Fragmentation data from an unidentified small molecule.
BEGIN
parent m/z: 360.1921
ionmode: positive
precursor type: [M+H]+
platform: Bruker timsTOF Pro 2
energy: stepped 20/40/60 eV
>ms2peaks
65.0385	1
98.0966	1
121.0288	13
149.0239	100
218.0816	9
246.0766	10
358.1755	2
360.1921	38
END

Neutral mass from [M+H]+: 360.1921 - 1.0073 = 359.1848 Da.
10 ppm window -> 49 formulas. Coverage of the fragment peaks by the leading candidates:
C19H25N3O4 +0.9 ppm, 100%
C12H25N9O2S -1.0 ppm, 100%
C17H27F2N3OS +1.5 ppm, 100%
C10H24F3N9S +5.8 ppm, 100%
Rather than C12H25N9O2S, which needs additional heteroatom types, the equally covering C19H25N3O4 is selected (+0.9 ppm, RDBE 9).
Explained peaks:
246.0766 C13H12NO4+, loss of C6H14N2
218.0816 C12H12NO3+, loss of C7H14N2O
149.0239 C8H5O3+, loss of C11H21N3O
121.0288 C7H5O2+, loss of C12H21N3O2
Each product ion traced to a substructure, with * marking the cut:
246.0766 *C(=O)C1CCCN1C(=O)c1ccc2c(c1)OCO2
218.0816 *C1CCCN1C(=O)c1ccc2c(c1)OCO2
149.0239 *C(=O)c1ccc2c(c1)OCO2
121.0288 *c1ccc2c(c1)OCO2
Answer: C19H25N3O4, O=C(NCCC1CCNC1)C1CCCN1C(=O)c1ccc2c(c1)OCO2
